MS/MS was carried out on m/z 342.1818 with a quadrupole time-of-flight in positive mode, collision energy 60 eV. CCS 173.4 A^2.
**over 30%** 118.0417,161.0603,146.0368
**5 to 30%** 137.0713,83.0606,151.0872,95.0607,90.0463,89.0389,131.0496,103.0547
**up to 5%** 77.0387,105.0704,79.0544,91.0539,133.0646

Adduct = [M+H]+
Neutral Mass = 341.1739
Formula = C19H23N3O3
Groups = methoxy; secondary amine; benzene ring; furan; pyrazole
Name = [(5-methoxy-1-benzofuran-2-yl)methyl]({[(2R,3S)-2-(1-methyl-1H-pyrazol-5-yl)oxolan-3-yl]methyl})amine
Smiles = c1cc(C2OCCC2CNCc2cc3cc(OC)ccc3o2)n(C)n1
